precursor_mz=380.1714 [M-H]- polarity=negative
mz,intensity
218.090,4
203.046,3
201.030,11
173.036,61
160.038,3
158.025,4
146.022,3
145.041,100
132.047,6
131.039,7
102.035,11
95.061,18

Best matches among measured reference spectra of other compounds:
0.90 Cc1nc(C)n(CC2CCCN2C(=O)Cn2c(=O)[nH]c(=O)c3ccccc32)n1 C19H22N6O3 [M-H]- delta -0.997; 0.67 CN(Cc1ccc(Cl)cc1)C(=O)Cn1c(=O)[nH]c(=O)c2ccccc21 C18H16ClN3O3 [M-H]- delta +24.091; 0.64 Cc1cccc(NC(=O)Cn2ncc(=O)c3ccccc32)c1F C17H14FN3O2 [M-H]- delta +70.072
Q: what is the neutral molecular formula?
C20H23N5O3
Fragmentation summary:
173.036 C9H5N2O2-; 145.041 C8H5N2O-; 95.061 C5H7N2-
Functional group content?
amide, benzene ring, pyrrolidine, imidazole, pyrimidine
Compound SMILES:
CCc1nccn1CC1CCCN1C(=O)Cn1c(=O)[nH]c(=O)c2ccccc21
Instrument:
Bruker timsTOF Pro 2
CE:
60 eV
CCS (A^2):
191.3
